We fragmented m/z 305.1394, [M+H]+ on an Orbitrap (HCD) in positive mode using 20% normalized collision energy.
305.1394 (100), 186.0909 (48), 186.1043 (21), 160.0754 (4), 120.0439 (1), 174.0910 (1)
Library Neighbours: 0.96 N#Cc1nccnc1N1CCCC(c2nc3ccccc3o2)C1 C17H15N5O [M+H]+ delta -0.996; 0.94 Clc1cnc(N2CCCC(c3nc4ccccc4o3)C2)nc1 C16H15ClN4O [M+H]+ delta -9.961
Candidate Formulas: C12H23F3O3S (+0.4 ppm), C10H17F5N4O (-0.4 ppm), C18H16N4O (-0.9 ppm); 19 CHNOPSFCl formulas within 5 ppm
Formula: C18H16N4O
Fragments: 186.0909 C12H12NO+; 160.0754 C10H10NO+
Smiles: N#Cc1ccc(N2CCCC(c3nc4ccccc4o3)C2)nc1
